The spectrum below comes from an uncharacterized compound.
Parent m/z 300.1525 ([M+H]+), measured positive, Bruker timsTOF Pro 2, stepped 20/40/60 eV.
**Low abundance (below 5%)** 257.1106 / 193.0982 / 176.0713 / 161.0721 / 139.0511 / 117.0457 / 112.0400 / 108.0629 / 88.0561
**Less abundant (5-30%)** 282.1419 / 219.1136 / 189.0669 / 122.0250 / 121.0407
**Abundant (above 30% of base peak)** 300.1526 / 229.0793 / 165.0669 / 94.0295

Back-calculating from [M+H]+, 300.1525 - 1.0073 yields a neutral mass of 299.1452 Da.
Within 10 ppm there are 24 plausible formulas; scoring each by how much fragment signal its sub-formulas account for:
C7H19F2N9S 0.0 ppm, 71%
C9H17N9O3 -0.7 ppm, 76%
C14H19F2N3O2 +2.3 ppm, 91%
C9H20ClF2N7 +5.2 ppm, 71%
C17H18FN3O +6.1 ppm, 61%
Discriminating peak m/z 219.1136: C14H19F2N3O2 explains as C12H15N2O2+; C9H17N9O3 has no candidate.
Formula C14H19F2N3O2 matches the most product ion signal (+2.3 ppm, 6 rings plus double bonds).
Candidate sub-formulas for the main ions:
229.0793 C10H11F2N2O2+, loss of C4H9N
219.1136 C12H15N2O2+, loss of C2H5F2N
189.0669 C10H9N2O2+, loss of C4H11F2N
165.0669 C8H9N2O2+, loss of C6H11F2N
122.0250 C6H4NO2+, loss of C8H16F2N2
Conclusion: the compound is CCC1CN(C(=O)c2cccc(=O)[nH]2)CCN1CC(F)F, formula C14H19F2N3O2.
